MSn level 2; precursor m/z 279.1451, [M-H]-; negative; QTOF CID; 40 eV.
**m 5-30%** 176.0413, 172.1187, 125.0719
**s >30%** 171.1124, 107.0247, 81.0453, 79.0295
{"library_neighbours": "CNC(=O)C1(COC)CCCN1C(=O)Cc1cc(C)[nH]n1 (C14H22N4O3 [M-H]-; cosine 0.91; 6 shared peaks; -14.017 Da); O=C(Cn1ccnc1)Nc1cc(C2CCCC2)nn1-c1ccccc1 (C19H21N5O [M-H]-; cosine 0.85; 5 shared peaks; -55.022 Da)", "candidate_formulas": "C12H24O7 (+0.6 ppm), C13H23ClF2N2 (+2.1 ppm), C13H20N4O3 (-4.2 ppm), C10H21FN4O4 (-8.2 ppm), C16H24O2S (+9.5 ppm); 13 CHNOPSFCl formulas within 10 ppm", "formula": "C13H20N4O3", "precursor_ion": "C13H19N4O3-", "fragments": "171.1124 C8H15N2O2-; 125.0719 C6H9N2O-; 107.0247 C5H3N2O-; 81.0453 C4H5N2-; 79.0295 C4H3N2-", "smiles": "CNC(=O)C1(COC)CCCN1C(=O)Cc1ccn[nH]1", "name": "2-(methoxymethyl)-N-methyl-1-[2-(1H-pyrazol-5-yl)acetyl]pyrrolidine-2-carboxamide"}
